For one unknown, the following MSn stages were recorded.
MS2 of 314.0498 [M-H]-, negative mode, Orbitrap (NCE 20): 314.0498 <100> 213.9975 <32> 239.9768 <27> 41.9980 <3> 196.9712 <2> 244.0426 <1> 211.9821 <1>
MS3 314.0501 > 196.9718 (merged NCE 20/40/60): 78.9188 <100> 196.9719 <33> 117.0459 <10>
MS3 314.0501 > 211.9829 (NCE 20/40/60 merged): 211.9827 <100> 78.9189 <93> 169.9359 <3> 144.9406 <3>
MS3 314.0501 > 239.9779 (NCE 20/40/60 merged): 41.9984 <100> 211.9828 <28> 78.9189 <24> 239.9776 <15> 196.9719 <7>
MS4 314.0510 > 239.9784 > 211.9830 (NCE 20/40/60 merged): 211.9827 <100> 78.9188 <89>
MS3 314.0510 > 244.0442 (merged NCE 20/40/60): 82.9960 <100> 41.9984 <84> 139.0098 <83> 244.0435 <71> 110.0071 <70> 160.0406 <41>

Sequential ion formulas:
C12H17BrN3O2- -(C5H11NO2)-> C7H6BrN2-
C12H17BrN3O2- -(C5H10O2)-> C7H7BrN3-
C12H17BrN3O2- -(C4H10O)-> C8H7BrN3O- -(CO)-> C7H7BrN3-
C12H17BrN3O2- -(C3H2O2)-> C9H15BrN3-
formula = C12H18BrN3O2
smiles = CC(C)(C)OC(=O)N1CCCC1c1ncc(Br)[nH]1
